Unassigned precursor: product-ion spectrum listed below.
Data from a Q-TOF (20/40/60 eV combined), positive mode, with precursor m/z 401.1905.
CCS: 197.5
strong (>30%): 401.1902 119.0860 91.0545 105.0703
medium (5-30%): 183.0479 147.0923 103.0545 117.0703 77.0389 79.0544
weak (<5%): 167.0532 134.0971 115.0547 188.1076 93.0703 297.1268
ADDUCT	[M+H]+
NEUTRAL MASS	400.1821
PRECURSOR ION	C22H29N2O3S+
FRAGMENTS	183.0479 C9H11O2S+, 119.0860 C9H11+, 117.0703 C9H9+, 105.0703 C8H9+, 103.0545 C8H7+, 91.0545 C7H7+, 79.0544 C6H7+, 77.0389 C6H5+
DIAGNOSTIC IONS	91.0545 = benzyl/tropylium; 77.0389 = phenyl
FORMULA	C22H28N2O3S
RDBE	10
GROUPS	lactam; sulfonamide; benzene ring
SMILES	CC(C)c1ccc(S(=O)(=O)NCC2CC(=O)N(CCc3ccccc3)C2)cc1
